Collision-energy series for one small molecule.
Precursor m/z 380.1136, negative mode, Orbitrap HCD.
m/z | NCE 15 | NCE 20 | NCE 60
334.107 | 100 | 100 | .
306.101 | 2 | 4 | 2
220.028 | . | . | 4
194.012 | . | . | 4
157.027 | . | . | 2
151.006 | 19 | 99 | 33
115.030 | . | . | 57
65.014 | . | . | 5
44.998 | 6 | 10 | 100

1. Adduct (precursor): [M+HCOO]-
2. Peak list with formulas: 334.107 C15H17ClN5O2-
3. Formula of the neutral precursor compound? C15H18ClN5O2
4. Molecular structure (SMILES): C1(NC(=O)c2ccc(-n3cnnn3)cc2Cl)CCOC(C)(C)C1
